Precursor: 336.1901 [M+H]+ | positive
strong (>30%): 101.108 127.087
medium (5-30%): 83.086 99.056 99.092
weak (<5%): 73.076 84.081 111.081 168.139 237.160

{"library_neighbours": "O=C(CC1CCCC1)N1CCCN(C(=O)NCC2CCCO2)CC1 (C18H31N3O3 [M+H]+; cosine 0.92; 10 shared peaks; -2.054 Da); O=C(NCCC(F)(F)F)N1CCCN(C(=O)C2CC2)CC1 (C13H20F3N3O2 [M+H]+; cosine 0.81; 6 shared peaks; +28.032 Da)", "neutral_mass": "335.1821", "candidate_formulas": "C10H22FN9O3 (-0.4 ppm), C11H26N7O3P (-1.9 ppm), C15H24F3N3O2 (+2.3 ppm), C10H22F5N7 (-8.5 ppm); 29 CHNOPSFCl formulas within 10 ppm", "formula": "C15H24F3N3O2", "rdbe": "4", "smiles": "O=C(CC1CCCC1)N1CCCN(C(=O)NCC(F)(F)F)CC1", "name": "4-(2-cyclopentylacetyl)-N-(2,2,2-trifluoroethyl)-1,4-diazepane-1-carboxamide", "instrument": "Bruker timsTOF Pro 2", "collision_energy": "40 eV", "ccs": "170.7"}
